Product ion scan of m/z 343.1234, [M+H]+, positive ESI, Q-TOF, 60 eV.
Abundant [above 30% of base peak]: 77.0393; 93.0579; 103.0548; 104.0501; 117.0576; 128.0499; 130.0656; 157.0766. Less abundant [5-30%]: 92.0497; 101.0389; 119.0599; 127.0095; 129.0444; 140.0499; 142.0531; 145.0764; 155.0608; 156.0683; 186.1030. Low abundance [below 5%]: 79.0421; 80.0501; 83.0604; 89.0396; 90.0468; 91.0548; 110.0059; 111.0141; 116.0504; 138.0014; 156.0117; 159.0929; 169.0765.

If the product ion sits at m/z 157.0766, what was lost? C7H10N2O2S
Neutral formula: C17H18N4O2S
Propose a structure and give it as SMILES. Cc1ccncc1S(=O)(=O)N(C)Cc1cnn(-c2ccccc2)c1
